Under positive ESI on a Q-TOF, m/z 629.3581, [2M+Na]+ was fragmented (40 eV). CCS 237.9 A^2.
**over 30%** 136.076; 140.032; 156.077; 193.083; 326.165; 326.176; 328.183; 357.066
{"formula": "C18H25NO3", "smiles": "O=C(O)CC(C)(CC(C)C)C(=O)N1CCC1c1ccccc1"}
